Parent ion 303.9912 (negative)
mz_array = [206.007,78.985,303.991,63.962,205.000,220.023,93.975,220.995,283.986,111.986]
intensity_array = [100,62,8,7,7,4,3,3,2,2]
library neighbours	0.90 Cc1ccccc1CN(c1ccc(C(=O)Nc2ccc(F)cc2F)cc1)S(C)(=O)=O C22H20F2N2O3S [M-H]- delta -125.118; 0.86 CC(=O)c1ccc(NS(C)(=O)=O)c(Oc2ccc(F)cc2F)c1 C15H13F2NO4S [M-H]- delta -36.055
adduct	[M-H]-
neutral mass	304.9992
formula	C11H9F2NO3S2
fragments	206.007 C10H5FNOS-; 205.000 C10H4FNOS-; 78.985 CH3O2S-; 63.962 O2S-
rdbe	7
smiles	CS(=O)(=O)Nc1sccc1Oc1ccc(F)cc1F
instrument	Orbitrap ID-X
collision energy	NCE 20%
